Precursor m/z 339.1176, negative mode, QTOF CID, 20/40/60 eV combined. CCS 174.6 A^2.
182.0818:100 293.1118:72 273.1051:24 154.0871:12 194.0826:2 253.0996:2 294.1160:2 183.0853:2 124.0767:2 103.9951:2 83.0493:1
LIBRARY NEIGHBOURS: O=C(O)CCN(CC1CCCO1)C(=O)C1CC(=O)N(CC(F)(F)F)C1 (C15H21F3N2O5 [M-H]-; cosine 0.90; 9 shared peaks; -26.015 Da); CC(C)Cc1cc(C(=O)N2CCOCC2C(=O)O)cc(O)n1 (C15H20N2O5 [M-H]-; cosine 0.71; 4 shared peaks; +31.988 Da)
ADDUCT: [M+HCOO]-
NEUTRAL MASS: 294.1191
FORMULA: C12H17F3N2O3
FRAGMENTS: 293.1118 C12H16F3N2O3-, 273.1051 C12H15F2N2O3-, 182.0818 C9H12NO3-, 154.0871 C8H12NO2-
SMILES: O=C(NC1CCCOC1)C1CC(=O)N(CC(F)(F)F)C1
NAME: N-[(3S)-oxan-3-yl]-5-oxo-1-(2,2,2-trifluoroethyl)pyrrolidine-3-carboxamide
